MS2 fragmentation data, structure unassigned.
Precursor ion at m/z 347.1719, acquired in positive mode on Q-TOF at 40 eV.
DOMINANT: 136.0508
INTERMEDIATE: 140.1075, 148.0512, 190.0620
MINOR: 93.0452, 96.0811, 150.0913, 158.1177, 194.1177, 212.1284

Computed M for [M+H]+: 347.1719 - 1.0073 = 346.1646
Formula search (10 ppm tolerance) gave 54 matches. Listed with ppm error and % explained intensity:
C10H22N10O2S -0.5 ppm, 100%
C17H22N4O4 +1.5 ppm, 100%
C14H23FN4O5 -1.8 ppm, 100%
C15H27N2O5P -3.3 ppm, 100%
Parsimony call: C17H22N4O4 (+1.5 ppm, RDBE 9) beats C10H22N10O2S, which covers the fragments equally but needs more heteroatom kinds.
Fragment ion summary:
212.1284 C11H18NO3+, loss of C6H5N3O
190.0620 C9H8N3O2+, loss of C8H15NO2
158.1177 C8H16NO2+, loss of C9H7N3O2
148.0512 C7H6N3O+, loss of C10H17NO3
140.1075 C8H14NO+, loss of C9H9N3O3
136.0508 C6H6N3O+, loss of C11H17NO3
96.0811 C6H10N+, loss of C11H13N3O4
Matched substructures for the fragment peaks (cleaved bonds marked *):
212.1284 *CCC(=O)N1CCCC(CCC(=O)O)C1
190.0620 *C(=O)CCn1nc2ccccn2c1=O
158.1177 *N1CCCC(CCC(=O)O)C1
148.0512 *Cn1nc2ccccn2c1=O
Identity: 3-[1-(3-{3-oxo-2H,3H-[1,2,4]triazolo[4,3-a]pyridin-2-yl}propanoyl)piperidin-3-yl]propanoic acid, C17H22N4O4, structure O=C(O)CCC1CCCN(C(=O)CCn2nc3ccccn3c2=O)C1.
